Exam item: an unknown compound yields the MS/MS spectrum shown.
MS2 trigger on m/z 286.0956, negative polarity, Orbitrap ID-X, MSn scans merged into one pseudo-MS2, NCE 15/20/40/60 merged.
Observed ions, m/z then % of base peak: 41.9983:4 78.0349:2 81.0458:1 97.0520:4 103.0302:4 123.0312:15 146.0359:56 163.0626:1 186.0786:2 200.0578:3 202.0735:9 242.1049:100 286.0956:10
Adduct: [M-H]-
Neutral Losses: CO2 (carbon dioxide) to 242.1049
Formula: C13H13N5O3
Smiles: Cc1nnc(NC(=O)c2ccc(C(=O)O)nc2)n1C1CC1
